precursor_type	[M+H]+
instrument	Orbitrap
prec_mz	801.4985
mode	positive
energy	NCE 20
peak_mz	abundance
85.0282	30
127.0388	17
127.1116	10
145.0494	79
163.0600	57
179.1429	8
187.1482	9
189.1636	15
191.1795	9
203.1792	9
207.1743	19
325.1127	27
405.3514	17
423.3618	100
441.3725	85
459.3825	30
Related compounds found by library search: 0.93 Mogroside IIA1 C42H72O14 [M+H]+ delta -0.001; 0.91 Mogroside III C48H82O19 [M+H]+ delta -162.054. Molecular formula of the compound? C42H72O14. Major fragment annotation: 459.3825 C30H51O3+, 441.3725 C30H49O2+, 423.3618 C30H47O+, 325.1127 C12H21O10+, 207.1743 C14H23O+, 163.0600 C6H11O5+, 145.0494 C6H9O4+, 85.0282 C4H5O2+. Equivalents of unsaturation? 7. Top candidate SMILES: CC(CCC(OC1OC(CO)C(O)C(O)C1OC1OC(CO)C(O)C(O)C1O)C(C)(C)O)C1CCC2(C)C3CC=C4C(CCC(O)C4(C)C)C3(C)C(O)CC12C. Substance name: Mogroside II-A.
